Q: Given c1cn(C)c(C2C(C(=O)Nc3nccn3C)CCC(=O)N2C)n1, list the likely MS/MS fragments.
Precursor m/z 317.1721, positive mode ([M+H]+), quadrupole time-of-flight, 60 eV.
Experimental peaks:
Tall (above 30% of base peak): 124.0512. Medium (5-30%): 83.0612,95.0612,96.0589,121.0764,133.0766,135.0921. Short (below 5%): 98.0720,107.0609,119.0610,120.0691,138.0556,161.0713,163.0870.
